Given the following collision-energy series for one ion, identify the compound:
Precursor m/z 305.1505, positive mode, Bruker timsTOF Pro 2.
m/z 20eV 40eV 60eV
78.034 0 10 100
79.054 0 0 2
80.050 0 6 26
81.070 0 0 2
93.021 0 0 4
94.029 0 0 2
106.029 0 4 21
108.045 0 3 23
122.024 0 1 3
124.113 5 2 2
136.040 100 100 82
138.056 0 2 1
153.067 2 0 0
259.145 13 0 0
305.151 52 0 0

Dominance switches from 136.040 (C7H6NO2+) to 78.034 (C5H4N+) across the collision energy range.
adduct: [M+H]+
formula: C16H20N2O4
smiles: COc1ncccc1C(=O)N1C(C(=O)O)CC2CCCCC21
